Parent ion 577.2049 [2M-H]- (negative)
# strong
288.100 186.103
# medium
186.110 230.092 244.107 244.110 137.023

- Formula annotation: C14H15N3O4
- Compound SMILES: Cc1n[nH]c(C)c1NC(=O)COc1cccc(C(=O)O)c1
- Proposed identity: 3-{[(3,5-dimethyl-1H-pyrazol-4-yl)carbamoyl]methoxy}benzoic acid
- Instrument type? Bruker timsTOF Pro 2
- Energy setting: 20/40/60 eV combined
- CCS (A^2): 228.1
